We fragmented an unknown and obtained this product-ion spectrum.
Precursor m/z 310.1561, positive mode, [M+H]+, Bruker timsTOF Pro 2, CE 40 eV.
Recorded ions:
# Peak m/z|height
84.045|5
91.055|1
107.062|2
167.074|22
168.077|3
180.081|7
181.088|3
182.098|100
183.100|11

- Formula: C18H19N3O2
- Enter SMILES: c1cccc(CC(NC(=O)C2CCC(=O)N2)c2ccccn2)c1
